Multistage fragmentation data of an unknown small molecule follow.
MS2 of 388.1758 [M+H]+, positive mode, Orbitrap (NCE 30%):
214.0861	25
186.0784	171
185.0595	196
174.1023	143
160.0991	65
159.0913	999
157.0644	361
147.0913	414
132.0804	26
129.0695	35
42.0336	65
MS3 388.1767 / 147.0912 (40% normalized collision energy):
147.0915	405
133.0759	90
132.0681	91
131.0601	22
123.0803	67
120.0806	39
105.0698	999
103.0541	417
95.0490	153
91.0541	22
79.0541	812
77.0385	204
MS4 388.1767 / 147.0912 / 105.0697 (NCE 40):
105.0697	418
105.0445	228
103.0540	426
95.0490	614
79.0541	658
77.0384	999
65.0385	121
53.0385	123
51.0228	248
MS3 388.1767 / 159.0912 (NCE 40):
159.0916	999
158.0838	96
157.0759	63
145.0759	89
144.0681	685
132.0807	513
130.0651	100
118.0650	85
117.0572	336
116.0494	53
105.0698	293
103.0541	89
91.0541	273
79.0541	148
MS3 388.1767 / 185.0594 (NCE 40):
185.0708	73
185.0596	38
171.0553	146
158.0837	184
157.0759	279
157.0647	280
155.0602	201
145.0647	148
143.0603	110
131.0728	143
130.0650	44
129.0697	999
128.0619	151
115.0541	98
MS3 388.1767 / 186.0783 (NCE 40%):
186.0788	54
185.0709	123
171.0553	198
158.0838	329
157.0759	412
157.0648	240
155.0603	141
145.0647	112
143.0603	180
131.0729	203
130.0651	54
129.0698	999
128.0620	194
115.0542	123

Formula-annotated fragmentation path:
C22H22N5O2+, minus C10H13N5 gives C12H9O2+
C22H22N5O2+, minus C13H14O2 gives C9H8N5+
{"formula": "C22H21N5O2", "smiles": "Cc1ccc(-n2nnnc2CNC(=O)COc2ccc3ccccc3c2)cc1C"}
